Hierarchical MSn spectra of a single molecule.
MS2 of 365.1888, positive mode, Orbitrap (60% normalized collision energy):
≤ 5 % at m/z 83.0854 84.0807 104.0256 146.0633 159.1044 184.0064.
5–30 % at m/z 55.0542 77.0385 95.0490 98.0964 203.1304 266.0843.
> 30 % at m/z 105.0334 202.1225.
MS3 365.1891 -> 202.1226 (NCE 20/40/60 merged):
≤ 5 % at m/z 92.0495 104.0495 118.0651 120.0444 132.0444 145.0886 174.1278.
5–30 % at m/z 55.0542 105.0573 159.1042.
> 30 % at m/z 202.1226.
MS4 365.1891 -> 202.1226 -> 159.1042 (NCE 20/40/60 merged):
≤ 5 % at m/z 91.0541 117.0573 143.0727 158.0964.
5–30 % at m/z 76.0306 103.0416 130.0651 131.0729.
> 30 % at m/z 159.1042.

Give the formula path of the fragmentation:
C19H29N2O3S+ -(C6H13NO2S)-> C13H16NO+ -(C2H3O)-> C11H13N+
Question: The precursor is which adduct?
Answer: [M+H]+
Question: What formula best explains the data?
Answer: C19H28N2O3S
Question: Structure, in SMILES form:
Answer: CC1CCCCN1C(=O)c1ccc(S(=O)(=O)N2CCCCC2C)cc1
